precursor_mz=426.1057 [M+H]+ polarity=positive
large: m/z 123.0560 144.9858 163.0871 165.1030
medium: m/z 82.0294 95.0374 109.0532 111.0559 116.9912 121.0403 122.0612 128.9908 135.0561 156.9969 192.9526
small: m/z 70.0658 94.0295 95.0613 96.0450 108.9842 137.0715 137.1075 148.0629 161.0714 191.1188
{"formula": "C19H21ClFN3O3S", "precursor_ion": "C19H22ClFN3O3S+", "fragments": "192.9526 C6H3ClFO2S+; 163.0871 C9H11N2O+; 128.9908 C6H3ClF+", "smiles": "O=S(=O)(c1ccc(Cl)cc1F)N1CCC(Oc2cccnc2N2CCCC2)C1", "instrument": "Bruker timsTOF Pro 2", "collision_energy": "60 eV", "ccs": "191.6"}
